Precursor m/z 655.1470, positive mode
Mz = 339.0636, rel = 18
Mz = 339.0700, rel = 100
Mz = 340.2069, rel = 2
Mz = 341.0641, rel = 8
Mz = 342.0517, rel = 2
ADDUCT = [2M+Na]+
NEUTRAL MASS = 316.0794
FORMULA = C15H13FN4OS
INSTRUMENT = Bruker timsTOF Pro 2
COLLISION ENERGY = 40 eV
CCS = 237.5
